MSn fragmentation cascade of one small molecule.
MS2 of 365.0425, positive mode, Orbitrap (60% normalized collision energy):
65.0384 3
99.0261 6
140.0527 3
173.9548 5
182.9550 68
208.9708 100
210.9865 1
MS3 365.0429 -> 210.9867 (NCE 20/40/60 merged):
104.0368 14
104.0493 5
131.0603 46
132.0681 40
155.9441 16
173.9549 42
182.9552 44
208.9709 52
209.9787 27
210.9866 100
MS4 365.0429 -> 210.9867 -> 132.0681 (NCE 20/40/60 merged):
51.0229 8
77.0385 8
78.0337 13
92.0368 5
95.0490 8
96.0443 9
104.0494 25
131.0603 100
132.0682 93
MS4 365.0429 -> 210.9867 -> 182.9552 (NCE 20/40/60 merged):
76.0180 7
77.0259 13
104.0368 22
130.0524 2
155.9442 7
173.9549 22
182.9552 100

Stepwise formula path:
C15H18BrN4S+ -(C7H10N2S)-> C8H8BrN2+ -(Br)-> C8H8N2+
C15H18BrN4S+ -(C7H10N2S)-> C8H8BrN2+ -(C2H4)-> C6H4BrN2+
adduct: [M+H]+
formula: C15H17BrN4S
smiles: c1cn2cc(CNCCc3sc(C)nc3C)nc2cc1Br
